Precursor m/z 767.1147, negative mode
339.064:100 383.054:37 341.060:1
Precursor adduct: [2M-H]-
Anyone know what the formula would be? C16H17FN2O4S2
Write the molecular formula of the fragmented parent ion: C32H33F2N4O8S4-
Assign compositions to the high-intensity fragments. 383.054 C16H16FN2O4S2-
Instrument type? Bruker timsTOF Pro 2
Which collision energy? 40 eV
Collision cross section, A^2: 249.3
